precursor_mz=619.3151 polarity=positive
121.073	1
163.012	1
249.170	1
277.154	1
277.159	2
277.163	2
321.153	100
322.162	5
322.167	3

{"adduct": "[2M+Na]+", "formula": "C13H22N4O4", "smiles": "COCCN1CCN(C(=O)Cn2nc(C)oc2=O)CC1C", "instrument": "Bruker timsTOF Pro 2", "collision_energy": "20/40/60 eV combined", "ccs": "250.1"}
